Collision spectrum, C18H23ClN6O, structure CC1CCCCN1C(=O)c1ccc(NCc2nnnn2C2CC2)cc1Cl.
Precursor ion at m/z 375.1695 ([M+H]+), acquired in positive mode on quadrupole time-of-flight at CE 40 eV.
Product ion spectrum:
│ m/z │ 相対強度 │ 帰属 │
│ 98.097 │ 6 │ C6H12N+ │
│ 139.019 │ 7 │  │
│ 140.026 │ 30 │ C7H7ClN+ │
│ 166.006 │ 27 │ C8H5ClNO+ │
│ 183.032 │ 8 │ C8H8ClN2O+ │
│ 193.017 │ 62 │ C9H6ClN2O+ │
│ 265.111 │ 100 │ C14H18ClN2O+ │
│ 292.121 │ 26 │  │
Collision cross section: 194.6
